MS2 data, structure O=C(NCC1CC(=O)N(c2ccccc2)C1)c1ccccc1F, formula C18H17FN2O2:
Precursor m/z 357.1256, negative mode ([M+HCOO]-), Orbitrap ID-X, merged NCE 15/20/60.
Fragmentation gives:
over 30%: 44.998, 311.120
5 to 30%: 95.030, 41.998
up to 5%: 291.114, 75.023
